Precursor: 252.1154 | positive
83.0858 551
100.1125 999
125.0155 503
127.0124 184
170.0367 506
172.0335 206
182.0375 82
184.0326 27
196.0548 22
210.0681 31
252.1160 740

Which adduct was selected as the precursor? [M+H-H2O]+
Provide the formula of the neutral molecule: C14H20ClNO2
Key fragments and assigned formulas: 182.0375 C9H9ClNO+; 170.0367 C8H9ClNO+; 125.0155 C7H6Cl+; 100.1125 C6H14N+; 83.0858 C6H11+
Anyone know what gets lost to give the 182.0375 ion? C5H10
Write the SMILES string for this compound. CC(C)CC(O)CNC(=O)Cc1ccccc1Cl
Instrument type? Bruker timsTOF Pro 2
Energy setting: 20 eV
CCS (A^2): 157.3
